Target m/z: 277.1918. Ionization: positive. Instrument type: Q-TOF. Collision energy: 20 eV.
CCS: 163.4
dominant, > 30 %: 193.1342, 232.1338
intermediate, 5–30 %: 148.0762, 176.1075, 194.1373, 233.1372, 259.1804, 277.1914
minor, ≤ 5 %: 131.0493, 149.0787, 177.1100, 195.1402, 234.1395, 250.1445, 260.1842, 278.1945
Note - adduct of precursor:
[M+H-H2O]+
The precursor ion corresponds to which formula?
C16H25N2O2+
Which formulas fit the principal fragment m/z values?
259.1804 C16H23N2O+; 232.1338 C14H18NO2+; 193.1342 C11H17N2O+; 176.1075 C11H14NO+; 148.0762 C9H10NO+
m/z 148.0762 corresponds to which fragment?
C9H10NO+
Molecular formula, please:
C16H26N2O3
Suggested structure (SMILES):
CC1=C(C)CN(C(=O)CN2CCCCC(OC)C2=O)CC1
So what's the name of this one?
1-[2-(4,5-dimethyl-1,2,3,6-tetrahydropyridin-1-yl)-2-oxoethyl]-3-methoxyazepan-2-one
